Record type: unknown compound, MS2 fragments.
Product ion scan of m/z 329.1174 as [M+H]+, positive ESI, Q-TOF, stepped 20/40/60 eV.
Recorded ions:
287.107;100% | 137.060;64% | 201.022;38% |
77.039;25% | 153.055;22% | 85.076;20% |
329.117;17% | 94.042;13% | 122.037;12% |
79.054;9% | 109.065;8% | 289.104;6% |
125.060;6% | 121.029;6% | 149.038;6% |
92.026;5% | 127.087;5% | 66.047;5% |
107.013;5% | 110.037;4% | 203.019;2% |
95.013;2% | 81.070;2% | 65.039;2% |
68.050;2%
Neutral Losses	C2H2O (ketene) to 287.107
Formula	C14H20N2O5S
Groups	amide, methoxy, sulfonamide, benzene ring, piperazine
Smiles	COc1ccc(S(=O)(=O)N2CCN(C(C)=O)CC2)cc1OC
